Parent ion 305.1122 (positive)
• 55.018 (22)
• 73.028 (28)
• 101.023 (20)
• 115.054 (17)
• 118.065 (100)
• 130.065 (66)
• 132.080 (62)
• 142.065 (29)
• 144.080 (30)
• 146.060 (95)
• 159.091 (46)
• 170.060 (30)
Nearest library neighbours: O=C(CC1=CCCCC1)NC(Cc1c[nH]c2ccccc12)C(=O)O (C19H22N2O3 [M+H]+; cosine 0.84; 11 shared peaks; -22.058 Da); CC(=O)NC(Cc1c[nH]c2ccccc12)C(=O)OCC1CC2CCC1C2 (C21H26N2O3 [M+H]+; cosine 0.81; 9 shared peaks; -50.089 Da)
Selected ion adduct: [M+H]+
Suggest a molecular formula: C15H16N2O5
Which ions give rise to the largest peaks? 170.060 C11H8NO+, 159.091 C10H11N2+, 144.080 C10H10N+, 142.065 C10H8N+, 132.080 C9H10N+, 130.065 C9H8N+, 118.065 C8H8N+, 73.028 C3H5O2+
How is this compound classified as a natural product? Amino acids and Peptides > Small peptides
Best-matching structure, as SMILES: O=C(O)CCC(=O)NC(Cc1c[nH]c2ccccc12)C(=O)O
What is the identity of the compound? N-(3-carboxypropanoyl)tryptophan
Which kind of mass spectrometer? Orbitrap ID-X
Energy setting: NCE 60
